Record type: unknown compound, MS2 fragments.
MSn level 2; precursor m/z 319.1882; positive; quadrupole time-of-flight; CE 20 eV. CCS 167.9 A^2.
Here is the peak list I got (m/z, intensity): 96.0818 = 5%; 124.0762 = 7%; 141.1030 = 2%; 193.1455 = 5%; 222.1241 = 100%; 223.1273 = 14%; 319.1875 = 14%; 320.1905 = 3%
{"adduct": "[M+H]+", "formula": "C15H22N6O2", "groups": "amide, tertiary amine, pyrrolidine", "name": "2-{2-[(3,5-dimethyl-1H-1,2,4-triazol-1-yl)methyl]pyrrolidin-1-yl}-N-(3-methyl-1,2-oxazol-5-yl)acetamide", "smiles": "Cc1cc(NC(=O)CN2CCCC2Cn2nc(C)nc2C)on1"}
